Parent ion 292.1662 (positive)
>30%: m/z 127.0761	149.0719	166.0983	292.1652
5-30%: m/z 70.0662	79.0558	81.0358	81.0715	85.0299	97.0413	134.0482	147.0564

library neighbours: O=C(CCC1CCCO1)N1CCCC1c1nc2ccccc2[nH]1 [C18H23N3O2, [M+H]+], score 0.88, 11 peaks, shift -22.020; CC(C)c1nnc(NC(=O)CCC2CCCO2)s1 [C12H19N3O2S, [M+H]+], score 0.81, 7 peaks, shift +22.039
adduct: [M+H]+
formula: C15H21N3O3
precursor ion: C15H22N3O3+
fragments: 166.0983 C8H12N3O+; 149.0719 C8H9N2O+; 127.0761 C7H11O2+
groups: amide; pyrrolidine
smiles: O=C(CCC1CCCO1)N1CCCC1c1ccc(O)nn1
instrument: Bruker timsTOF Pro 2
collision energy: 20/40/60 eV combined
ccs: 231.4
